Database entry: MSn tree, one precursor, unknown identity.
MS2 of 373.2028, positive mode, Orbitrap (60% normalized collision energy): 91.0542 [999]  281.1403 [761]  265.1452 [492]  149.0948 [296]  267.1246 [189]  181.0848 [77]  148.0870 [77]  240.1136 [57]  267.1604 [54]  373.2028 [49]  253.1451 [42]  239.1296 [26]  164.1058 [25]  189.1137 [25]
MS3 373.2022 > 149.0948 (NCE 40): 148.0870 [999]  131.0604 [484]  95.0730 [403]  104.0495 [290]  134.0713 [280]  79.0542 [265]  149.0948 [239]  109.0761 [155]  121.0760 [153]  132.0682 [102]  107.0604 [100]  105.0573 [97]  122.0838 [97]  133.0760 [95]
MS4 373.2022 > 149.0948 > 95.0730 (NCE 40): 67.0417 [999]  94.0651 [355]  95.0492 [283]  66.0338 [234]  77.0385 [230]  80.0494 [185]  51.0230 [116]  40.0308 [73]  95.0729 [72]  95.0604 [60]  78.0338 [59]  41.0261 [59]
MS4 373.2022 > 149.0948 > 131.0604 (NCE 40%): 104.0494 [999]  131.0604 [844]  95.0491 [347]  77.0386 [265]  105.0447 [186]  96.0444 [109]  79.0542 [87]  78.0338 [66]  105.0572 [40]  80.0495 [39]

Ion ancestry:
C23H25N4O+ -(C15H14NO)-> C8H11N3+ -(C2H2N2)-> C6H9N+
C23H25N4O+ -(C15H14NO)-> C8H11N3+ -(H4N)-> C8H7N2+
adduct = [M+H]+
formula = C23H24N4O
smiles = C1CCCc2c1nc(N1CCOc3ccccc31)nc2NCc1ccccc1
